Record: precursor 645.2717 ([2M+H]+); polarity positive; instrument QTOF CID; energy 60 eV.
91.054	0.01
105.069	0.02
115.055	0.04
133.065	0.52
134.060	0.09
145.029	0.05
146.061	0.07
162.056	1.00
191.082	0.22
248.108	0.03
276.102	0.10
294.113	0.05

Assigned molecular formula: C19H18N2O3
SMILES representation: O=C1NCC(C(=O)NC2c3ccccc3CC2O)c2ccccc21
What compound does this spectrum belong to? N-[(1S,2S)-2-hydroxy-2,3-dihydro-1H-inden-1-yl]-1-oxo-1,2,3,4-tetrahydroisoquinoline-4-carboxamide
